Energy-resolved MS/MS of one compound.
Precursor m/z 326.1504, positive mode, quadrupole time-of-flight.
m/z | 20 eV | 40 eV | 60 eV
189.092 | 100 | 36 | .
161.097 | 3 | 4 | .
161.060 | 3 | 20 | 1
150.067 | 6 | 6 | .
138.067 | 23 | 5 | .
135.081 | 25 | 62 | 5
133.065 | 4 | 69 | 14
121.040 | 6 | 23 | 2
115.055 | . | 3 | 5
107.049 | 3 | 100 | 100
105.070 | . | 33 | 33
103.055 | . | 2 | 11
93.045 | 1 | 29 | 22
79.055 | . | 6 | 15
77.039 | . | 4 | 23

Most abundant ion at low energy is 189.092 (C12H13O2+); at high energy it is 107.049 (C7H7O+).
ADDUCT	[M+H-NH3]+
FORMULA	C18H22N4O3
SMILES	CCOc1ccc(CC(CNC(=O)c2cnc(C)cn2)C(N)=O)cc1
